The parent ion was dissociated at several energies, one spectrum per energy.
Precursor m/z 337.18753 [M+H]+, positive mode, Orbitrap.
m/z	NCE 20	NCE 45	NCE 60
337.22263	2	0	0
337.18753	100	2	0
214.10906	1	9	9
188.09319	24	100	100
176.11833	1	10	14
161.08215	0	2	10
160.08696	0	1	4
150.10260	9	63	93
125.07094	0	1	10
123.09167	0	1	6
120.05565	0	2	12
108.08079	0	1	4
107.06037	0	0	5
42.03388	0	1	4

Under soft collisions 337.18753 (C17H21N8+) leads; under hard collisions 188.09319 (C9H10N5+) leads.
FRAGMENTS	188.09319 C9H10N5+; 176.11833 C10H14N3+; 150.10260 C8H12N3+; 120.05565 C6H6N3+
FORMULA	C17H20N8
SMILES	Cc1cc(C)nc(N2CCN(c3ccc(-n4cccn4)nn3)CC2)n1
NAME	3-[4-(4,6-dimethylpyrimidin-2-yl)piperazin-1-yl]-6-(1H-pyrazol-1-yl)pyridazine
